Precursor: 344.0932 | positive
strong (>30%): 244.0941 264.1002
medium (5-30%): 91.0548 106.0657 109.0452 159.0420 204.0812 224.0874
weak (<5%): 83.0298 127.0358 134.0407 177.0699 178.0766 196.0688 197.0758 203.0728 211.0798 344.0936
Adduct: [M+H]+
Neutral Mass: 343.0854
Candidate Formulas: C16H16F3NO2S (+1.6 ppm), C12H18N5O3PS (-2.5 ppm), C11H12ClF2N9 (-3.8 ppm), C10H19ClFN5O3S (-6.4 ppm), C11H17N7O2S2 (-7.6 ppm); 89 CHNOPSFCl formulas within 10 ppm
Formula: C16H16F3NO2S
Fragments: 264.1002 C15H13F3N+, 224.0874 C15H11FN+, 159.0420 C8H6F3+, 109.0452 C7H6F+, 106.0657 C7H8N+
Smiles: c1cccc(CS(C)(=O)=O)c1NCc1ccccc1C(F)(F)F
Instrument: Bruker timsTOF Pro 2
Collision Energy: 20/40/60 eV combined
Ccs: 169.5
